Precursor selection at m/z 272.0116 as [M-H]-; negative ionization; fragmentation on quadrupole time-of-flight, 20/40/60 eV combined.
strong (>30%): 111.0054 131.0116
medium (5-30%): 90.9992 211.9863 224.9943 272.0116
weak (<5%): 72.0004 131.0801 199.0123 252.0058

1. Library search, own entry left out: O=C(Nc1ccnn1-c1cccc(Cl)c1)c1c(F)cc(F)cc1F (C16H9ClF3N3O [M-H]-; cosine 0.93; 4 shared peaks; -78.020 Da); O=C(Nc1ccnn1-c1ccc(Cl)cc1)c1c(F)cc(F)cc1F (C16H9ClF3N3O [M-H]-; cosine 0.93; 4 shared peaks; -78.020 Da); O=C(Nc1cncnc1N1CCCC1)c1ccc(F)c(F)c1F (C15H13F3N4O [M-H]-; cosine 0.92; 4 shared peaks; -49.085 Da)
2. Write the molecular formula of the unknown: C10H6F3N3OS
3. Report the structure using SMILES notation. Cc1nsc(NC(=O)c2c(F)ccc(F)c2F)n1
4. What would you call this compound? 2,3,6-trifluoro-N-(3-methyl-1,2,4-thiadiazol-5-yl)benzamide
